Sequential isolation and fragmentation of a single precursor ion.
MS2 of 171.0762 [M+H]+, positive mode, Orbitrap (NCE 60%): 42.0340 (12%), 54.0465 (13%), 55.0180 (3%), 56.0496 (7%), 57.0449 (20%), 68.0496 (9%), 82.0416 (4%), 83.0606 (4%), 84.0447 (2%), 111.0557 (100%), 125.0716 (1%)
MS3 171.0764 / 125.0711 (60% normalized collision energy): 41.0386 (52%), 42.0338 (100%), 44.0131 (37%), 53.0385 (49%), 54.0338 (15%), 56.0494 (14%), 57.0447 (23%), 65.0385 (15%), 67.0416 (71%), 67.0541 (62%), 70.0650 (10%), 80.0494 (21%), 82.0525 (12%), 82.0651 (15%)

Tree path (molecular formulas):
C7H11N2O3+, minus CH2O2 gives C6H9N2O+
Question: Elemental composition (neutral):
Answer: C7H10N2O3
Question: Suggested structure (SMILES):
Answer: CC1=NNC(=O)C1CCC(=O)O
